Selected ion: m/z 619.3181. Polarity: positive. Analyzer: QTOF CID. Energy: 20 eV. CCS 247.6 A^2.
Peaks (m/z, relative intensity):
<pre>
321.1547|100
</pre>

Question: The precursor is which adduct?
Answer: [2M+Na]+
Question: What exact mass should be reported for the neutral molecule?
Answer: 298.1641
Question: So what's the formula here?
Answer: C13H22N4O4
